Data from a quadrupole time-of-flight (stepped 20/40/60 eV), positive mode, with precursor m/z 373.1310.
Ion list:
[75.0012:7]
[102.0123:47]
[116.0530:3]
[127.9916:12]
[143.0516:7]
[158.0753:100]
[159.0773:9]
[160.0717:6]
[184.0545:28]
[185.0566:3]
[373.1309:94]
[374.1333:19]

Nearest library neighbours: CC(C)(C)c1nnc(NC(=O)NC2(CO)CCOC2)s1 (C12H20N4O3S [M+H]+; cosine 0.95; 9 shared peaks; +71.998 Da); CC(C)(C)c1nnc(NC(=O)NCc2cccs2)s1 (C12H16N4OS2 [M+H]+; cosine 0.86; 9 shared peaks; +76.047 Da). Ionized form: [M+H]+. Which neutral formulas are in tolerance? C16H19F3N4OS (+1.5 ppm), C15H18F2N4O5 (-2.2 ppm), C15H21ClF4N2O2 (+2.6 ppm), C18H26ClO4P (-5.4 ppm), C14H23ClF2N2O5 (-7.1 ppm); 113 CHNOPSFCl formulas within 10 ppm. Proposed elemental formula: C16H19F3N4OS. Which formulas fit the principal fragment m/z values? 184.0545 C7H10N3OS+; 127.9916 C3H2N3OS+; 102.0123 C2H4N3S+. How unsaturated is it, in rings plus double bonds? 8. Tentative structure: FC(F)(F)C(Cc1ccccc1)NC(=O)Nc1nnc(C(C)(C)C)s1.
